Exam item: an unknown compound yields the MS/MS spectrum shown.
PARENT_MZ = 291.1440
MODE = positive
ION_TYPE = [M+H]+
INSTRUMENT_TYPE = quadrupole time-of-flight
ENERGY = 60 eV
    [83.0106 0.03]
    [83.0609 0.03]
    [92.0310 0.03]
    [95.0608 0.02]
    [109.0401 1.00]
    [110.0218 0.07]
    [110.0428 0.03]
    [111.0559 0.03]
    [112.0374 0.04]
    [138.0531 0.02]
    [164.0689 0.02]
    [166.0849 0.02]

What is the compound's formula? C12H17F3N4O. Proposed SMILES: Cc1cc(C(=O)NCC2CCN(CC(F)(F)F)C2)n[nH]1.
